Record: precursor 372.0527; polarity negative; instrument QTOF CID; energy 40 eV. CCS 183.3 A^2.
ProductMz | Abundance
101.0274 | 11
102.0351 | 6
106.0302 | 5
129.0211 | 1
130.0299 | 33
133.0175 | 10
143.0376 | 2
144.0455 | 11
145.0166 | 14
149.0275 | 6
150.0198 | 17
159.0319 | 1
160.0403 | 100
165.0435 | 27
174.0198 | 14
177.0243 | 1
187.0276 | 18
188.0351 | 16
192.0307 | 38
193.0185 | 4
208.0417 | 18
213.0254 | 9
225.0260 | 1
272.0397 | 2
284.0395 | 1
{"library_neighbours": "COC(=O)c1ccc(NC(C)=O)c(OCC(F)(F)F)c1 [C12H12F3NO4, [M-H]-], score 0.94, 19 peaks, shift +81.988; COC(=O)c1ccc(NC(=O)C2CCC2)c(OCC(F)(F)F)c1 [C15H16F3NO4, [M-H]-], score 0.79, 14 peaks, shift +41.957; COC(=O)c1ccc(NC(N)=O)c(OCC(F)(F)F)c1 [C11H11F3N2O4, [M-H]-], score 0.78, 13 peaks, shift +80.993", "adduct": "[M-H]-", "candidate_formulas": "C16H14F3NO4S (+1.1 ppm), C10H15F3N5O3PS (+3.9 ppm), C10H17ClFN5O5S (-6.2 ppm), C19H11N5O2S (-9.0 ppm); 147 CHNOPSFCl formulas within 10 ppm", "formula": "C16H14F3NO4S", "fragments": "192.0307 C9H6NO4-, 187.0276 C10H5NO3-, 165.0435 C8H7NO3-, 160.0403 C9H6NO2-, 130.0299 C8H4NO-", "smiles": "COC(=O)c1ccc(NC(=O)Cc2ccsc2)c(OCC(F)(F)F)c1"}
